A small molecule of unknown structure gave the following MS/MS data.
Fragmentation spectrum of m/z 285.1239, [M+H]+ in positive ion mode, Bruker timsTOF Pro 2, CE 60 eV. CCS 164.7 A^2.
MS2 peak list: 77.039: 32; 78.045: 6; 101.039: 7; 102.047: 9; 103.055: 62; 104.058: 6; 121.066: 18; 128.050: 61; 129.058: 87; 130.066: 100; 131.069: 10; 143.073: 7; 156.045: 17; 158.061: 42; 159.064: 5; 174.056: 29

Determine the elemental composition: C16H16N2O3. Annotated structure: O=C(O)C1CCCCN1C(=O)c1cccc2ccncc12.
